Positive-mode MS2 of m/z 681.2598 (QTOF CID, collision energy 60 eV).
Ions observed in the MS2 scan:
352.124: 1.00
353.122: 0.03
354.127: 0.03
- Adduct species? [2M+Na]+
- Formula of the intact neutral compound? C15H18F3N3O2
